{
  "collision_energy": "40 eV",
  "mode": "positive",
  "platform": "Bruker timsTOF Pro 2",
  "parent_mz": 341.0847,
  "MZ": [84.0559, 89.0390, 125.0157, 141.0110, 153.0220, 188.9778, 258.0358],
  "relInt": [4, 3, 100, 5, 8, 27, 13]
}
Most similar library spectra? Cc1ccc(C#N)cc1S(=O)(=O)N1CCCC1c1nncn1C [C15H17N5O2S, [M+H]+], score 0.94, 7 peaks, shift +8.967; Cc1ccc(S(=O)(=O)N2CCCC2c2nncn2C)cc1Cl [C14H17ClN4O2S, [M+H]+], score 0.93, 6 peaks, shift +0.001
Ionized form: [M+H]+
How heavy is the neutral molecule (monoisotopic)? 340.0761
Possible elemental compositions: C14H17ClN4O2S (+4.0 ppm), C16H15ClF2N2O2 (-4.7 ppm), C23H8N4 (+7.4 ppm); 107 CHNOPSFCl formulas within 10 ppm
Deduce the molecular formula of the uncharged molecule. C14H17ClN4O2S
What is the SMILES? O=S(=O)(c1c(C)cccc1Cl)N1CCCC1c1nncn1C
